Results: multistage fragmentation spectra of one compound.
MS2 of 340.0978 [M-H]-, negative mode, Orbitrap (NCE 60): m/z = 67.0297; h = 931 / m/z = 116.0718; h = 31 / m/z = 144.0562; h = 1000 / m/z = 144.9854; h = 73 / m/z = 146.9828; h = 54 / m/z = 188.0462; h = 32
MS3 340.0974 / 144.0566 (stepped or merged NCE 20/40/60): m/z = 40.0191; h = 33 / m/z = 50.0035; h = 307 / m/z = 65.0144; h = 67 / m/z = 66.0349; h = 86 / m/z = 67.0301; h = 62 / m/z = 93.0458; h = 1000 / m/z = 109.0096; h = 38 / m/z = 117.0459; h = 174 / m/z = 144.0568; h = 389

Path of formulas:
C17H15ClN5O-, minus C9H9ClN2O gives C8H6N3-
- Formula: C17H16ClN5O
- Assigned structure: O=C(NCc1cccc(Cl)c1)NCc1ccnc(-n2ccnc2)c1
